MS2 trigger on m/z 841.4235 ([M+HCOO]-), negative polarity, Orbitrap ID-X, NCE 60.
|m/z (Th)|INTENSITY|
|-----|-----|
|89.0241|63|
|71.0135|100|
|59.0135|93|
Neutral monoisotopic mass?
796.4245
What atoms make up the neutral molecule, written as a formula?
C41H64O15
Characteristic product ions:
59.0135 = acetate or sugar cross-ring ion
What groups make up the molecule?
ester; aldehyde; alcohol; glycoside
Enter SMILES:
CC1(C=O)CCC2(C(=O)OC3OC(CO)C(O)C(O)C3O)CCC3(C)C(=CCC4C5(C)CC(O)C(OC6OCC(O)C(O)C6O)C(C)(CO)C5CCC43C)C2C1
